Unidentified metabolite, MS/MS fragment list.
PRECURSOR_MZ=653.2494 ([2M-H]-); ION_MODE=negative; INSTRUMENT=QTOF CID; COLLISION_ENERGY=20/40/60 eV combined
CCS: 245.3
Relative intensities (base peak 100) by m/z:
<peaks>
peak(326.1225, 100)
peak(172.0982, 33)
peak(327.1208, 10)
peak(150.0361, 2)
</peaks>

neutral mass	327.1282
precursor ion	C32H37F4N2O8-
fragments	172.0982 C8H14NO3-
formula	C16H19F2NO4
rdbe	7
groups	carboxylic acid; amide; benzene ring; aryl fluoride
name	3-[2-(2,4-difluorophenyl)acetamido]-2-(oxan-4-yl)propanoic acid
smiles	O=C(O)C(CNC(=O)Cc1ccc(F)cc1F)C1CCOCC1
